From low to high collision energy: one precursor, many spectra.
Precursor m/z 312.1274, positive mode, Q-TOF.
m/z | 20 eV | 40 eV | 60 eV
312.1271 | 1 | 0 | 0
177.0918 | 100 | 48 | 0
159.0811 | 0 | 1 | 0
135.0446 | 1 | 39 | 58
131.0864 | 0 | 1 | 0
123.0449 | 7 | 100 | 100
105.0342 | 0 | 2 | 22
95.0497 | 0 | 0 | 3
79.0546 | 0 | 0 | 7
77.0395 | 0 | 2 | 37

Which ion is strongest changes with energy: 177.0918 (C11H13O2+) at the low end, 123.0449 (C7H7O2+) at the high end.
Precursor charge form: [M+H]+. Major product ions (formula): 177.0918 C11H13O2+, 135.0446 C8H7O2+, 123.0449 C7H7O2+, 105.0342 C7H5O+, 77.0395 C6H5+. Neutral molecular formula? C15H21NO4S. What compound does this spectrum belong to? 3-methanesulfonyl-1-[(2,3,4,5-tetrahydro-1,6-benzodioxocin-8-yl)methyl]azetidine. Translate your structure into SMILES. CS(=O)(=O)C1CN(Cc2ccc3c(c2)OCCCCO3)C1.
